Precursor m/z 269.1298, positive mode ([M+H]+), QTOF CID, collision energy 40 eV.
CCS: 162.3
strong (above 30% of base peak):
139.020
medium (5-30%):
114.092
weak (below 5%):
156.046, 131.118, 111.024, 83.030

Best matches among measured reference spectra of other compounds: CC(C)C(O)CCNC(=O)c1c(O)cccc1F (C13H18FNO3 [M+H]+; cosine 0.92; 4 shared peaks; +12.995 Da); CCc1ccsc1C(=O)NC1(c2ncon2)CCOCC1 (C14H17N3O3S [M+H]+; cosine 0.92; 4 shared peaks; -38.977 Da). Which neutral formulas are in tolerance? C13H17FN2O3 (+0.8 ppm), C16H16N2O2 (+5.0 ppm), C11H14F2N6 (-8.5 ppm), C11H16F4N2O (+9.9 ppm); 21 CHNOPSFCl formulas within 10 ppm. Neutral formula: C13H17FN2O3. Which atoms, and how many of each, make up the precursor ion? C13H18FN2O3+. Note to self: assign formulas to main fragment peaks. 139.020 C7H4FO2+; 114.092 C6H12NO+; 83.030 C5H4F+. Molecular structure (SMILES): CCCNC(=O)CCNC(=O)c1c(O)cccc1F. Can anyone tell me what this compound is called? 3-[(2-fluoro-6-hydroxyphenyl)formamido]-N-propylpropanamide.
